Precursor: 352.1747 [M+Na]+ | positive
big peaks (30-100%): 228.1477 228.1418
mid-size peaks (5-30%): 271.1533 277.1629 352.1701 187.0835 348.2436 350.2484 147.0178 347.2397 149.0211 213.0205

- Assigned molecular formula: C17H23N5O2
- What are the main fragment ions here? 271.1533 C13H20N4NaO+, 228.1477 C12H19N3Na+, 147.0178 C7H3N2O2+
- Anyone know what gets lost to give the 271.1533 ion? C4H3NO
- Best-matching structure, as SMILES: C(C1CCN(C)C1c1cccnc1)N(C)C(=O)Nc1nocc1C
- Instrument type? Bruker timsTOF Pro 2
- CE: 20 eV
- Collision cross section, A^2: 178.8
